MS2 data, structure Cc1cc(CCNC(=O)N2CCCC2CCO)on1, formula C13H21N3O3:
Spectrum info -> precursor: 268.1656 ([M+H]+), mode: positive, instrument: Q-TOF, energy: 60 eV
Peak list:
# +++ (30-100%)
70.0664; 79.0552; 81.0710
# ++ (5-30%)
77.0396; 98.0973; 110.0608; 114.0553; 116.1081
